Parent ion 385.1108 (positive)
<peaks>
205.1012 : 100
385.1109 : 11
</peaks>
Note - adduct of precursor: [M+H]+. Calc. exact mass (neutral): 384.1023. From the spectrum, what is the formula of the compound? C16H21ClN4O3S. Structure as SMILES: CS(=O)(=O)NCC1CCCCN1Cc1nc(-c2ccc(Cl)cc2)no1. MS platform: Bruker timsTOF Pro 2. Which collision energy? 20 eV. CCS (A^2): 189.5.
